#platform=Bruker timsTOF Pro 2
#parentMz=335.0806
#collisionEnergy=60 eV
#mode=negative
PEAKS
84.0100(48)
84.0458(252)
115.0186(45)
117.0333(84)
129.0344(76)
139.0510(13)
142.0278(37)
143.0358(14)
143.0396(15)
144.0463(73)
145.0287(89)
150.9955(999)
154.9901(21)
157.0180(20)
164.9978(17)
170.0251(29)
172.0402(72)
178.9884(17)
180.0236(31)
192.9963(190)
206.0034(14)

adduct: [M-H]-
fragments: 150.9955 C8H4ClO-, 145.0287 C9H5O2-, 84.0458 C4H6NO-
formula: C16H17ClN2O4
rdbe: 9
smiles: O=C(NCC(O)CN1CCCC1=O)c1ccc(Cl)c2occc12
